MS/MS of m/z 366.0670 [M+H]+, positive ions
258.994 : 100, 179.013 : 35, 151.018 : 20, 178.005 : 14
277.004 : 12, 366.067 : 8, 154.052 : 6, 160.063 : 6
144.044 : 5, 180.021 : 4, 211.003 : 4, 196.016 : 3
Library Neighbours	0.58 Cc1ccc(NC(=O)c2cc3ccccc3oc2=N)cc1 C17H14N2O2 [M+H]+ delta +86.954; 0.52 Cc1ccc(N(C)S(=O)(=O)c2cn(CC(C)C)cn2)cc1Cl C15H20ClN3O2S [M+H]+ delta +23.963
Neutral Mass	365.0601
Formula	C16H16ClN3O3S
Precursor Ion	C16H17ClN3O3S+
Fragments	258.994 C9H8ClN2O3S+; 180.021 C9H7ClNO+; 178.005 C9H5ClNO+; 144.044 C9H6NO+
Smiles	O=S(N)(=O)c1cc2c(cc1Cl)NC(C)N(c1ccccc1C)C2=O
Name	BIDD:GT0410
Instrument	Orbitrap ID-X
Collision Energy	NCE 20/30/60 merged
